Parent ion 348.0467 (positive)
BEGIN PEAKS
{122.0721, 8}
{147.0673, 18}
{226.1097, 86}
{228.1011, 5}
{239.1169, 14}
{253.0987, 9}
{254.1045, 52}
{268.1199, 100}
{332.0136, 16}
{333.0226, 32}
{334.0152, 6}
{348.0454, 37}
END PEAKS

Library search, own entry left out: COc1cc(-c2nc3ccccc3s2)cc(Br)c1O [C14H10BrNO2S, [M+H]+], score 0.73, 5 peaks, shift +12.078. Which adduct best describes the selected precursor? [M+H]+. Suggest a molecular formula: C14H14BrN5O. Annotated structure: n1(C)ncc2c(Nc3ccc(Br)c(OC)c3)nc(C)nc21. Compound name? N-(4-bromo-3-methoxyphenyl)-1,6-dimethyl-1H-pyrazolo[3,4-d]pyrimidin-4-amine. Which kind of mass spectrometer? Bruker timsTOF Pro 2. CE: 40 eV. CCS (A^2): 175.6.
